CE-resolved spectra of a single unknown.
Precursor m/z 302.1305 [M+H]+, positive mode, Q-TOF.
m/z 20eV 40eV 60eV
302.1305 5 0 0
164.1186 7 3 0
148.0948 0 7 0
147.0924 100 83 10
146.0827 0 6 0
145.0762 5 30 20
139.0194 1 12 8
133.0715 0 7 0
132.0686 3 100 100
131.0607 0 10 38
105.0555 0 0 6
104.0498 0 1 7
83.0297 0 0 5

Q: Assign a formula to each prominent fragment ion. 145.0762 C9H9N2+; 139.0194 C7H4FO2+; 132.0686 C8H8N2+; 131.0607 C8H7N2+. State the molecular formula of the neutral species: C16H16FN3O2. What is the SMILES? Cc1ccnc(C(NC(=O)c2c(O)cccc2F)C2CC2)n1.
